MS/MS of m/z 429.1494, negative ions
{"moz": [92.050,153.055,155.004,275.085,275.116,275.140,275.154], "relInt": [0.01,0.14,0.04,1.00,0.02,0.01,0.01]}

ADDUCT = [M-H]-
CANDIDATE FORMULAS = C13H28FN6O5PS (+0.7 ppm), C22H26N2O5S (+1.0 ppm), C22H24ClFN4O2 (-1.2 ppm), C15H23F5N6OS (-1.7 ppm), C20H28FO7P (+2.3 ppm); 97 CHNOPSFCl formulas within 5 ppm
FORMULA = C22H26N2O5S
NAME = 2-[(4-{[benzyl(methyl)amino]sulfonyl}anilino)carbonyl]cyclohexanecarboxylic acid
SMILES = C1(C(=O)O)CCCCC1C(=O)Nc1ccc(S(=O)(=O)N(C)Cc2ccccc2)cc1
INSTRUMENT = Orbitrap ID-X
COLLISION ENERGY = 30% (normalized)
